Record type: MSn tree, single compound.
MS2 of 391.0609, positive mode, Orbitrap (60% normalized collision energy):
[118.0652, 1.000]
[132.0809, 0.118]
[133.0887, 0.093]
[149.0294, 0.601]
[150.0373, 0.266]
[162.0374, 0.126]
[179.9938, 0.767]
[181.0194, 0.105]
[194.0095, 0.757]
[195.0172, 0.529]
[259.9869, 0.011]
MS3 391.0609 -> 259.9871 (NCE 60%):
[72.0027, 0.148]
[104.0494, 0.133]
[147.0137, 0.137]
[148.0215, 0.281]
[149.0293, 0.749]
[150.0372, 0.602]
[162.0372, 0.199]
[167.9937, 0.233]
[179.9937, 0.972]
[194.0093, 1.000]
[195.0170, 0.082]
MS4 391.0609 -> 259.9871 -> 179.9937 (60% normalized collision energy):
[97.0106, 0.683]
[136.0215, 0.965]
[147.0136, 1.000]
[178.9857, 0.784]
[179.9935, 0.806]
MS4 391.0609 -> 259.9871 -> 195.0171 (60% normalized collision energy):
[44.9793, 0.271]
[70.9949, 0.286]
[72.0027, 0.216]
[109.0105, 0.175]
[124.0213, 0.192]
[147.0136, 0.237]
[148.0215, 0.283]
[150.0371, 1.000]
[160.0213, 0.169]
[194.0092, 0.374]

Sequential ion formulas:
C18H19N2O2S3+ -(C9H9N)-> C9H10NO2S3+ -(CH4O2S)-> C8H6NS2+
C18H19N2O2S3+ -(C9H9N)-> C9H10NO2S3+ -(HO2S)-> C9H9NS2+
Which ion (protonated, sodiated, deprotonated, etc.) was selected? [M+H]+. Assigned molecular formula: C18H18N2O2S3. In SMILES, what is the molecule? Cc1csc(-c2cc(S(=O)(=O)N3c4ccccc4CC3C)c(C)s2)n1.
